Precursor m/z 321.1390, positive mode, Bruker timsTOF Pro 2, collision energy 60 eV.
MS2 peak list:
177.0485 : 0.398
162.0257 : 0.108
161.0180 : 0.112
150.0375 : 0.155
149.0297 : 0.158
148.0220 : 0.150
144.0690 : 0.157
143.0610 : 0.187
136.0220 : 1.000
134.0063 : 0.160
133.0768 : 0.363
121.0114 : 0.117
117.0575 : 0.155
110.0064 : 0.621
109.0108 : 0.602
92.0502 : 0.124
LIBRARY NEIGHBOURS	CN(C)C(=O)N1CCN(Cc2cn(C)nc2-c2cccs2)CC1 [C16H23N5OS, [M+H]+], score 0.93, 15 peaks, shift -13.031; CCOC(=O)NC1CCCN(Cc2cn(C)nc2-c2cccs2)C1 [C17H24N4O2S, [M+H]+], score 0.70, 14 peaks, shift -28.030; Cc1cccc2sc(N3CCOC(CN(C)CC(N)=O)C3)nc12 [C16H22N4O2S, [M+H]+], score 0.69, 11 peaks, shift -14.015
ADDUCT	[M+H]+
FORMULA	C15H20N4O2S
PRECURSOR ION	C15H21N4O2S+
FRAGMENTS	177.0485 C9H9N2S+, 162.0257 C8H6N2S+, 161.0180 C8H5N2S+, 148.0220 C8H6NS+, 134.0063 C7H4NS+, 133.0768 C8H9N2+
RDBE	8
SMILES	CN(CCN1CCOC1=O)Cc1cn(C)nc1-c1cccs1
NAME	3-{2-[methyl({[1-methyl-3-(thiophen-2-yl)-1H-pyrazol-4-yl]methyl})amino]ethyl}-1,3-oxazolidin-2-one
